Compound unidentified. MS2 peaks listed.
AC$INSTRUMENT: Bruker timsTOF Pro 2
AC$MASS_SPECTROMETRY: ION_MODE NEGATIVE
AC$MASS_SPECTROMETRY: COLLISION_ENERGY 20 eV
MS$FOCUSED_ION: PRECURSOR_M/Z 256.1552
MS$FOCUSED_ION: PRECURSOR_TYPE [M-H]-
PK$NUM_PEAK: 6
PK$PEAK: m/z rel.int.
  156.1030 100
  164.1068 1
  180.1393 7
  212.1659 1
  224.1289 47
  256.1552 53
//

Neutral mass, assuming [M-H]-: 256.1552 + 1.0073 = 257.1625 Da.
Accurate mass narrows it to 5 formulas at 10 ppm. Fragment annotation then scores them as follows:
C13H23NO4 -0.9 ppm, 99%
C14H24FNS +4.4 ppm, 0%
C14H19N5 -6.1 ppm, 1%
C9H19N7O2 +9.5 ppm, 65%
Unlike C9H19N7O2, C13H23NO4 can explain m/z 212.1659, namely as C12H22NO2-.
Preferred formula C13H23NO4 -- -0.9 ppm, RDBE 3, strongest fragment support.
Going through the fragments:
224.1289 C12H18NO3-, loss of methanol (CH4O)
180.1393 C11H18NO-, loss of C2H4O3
156.1030 C8H14NO2-, loss of C5H8O2
The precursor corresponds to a C13H23NO4 species with structure COC(C)CC(=O)N1CCCC(CCC(=O)O)C1.
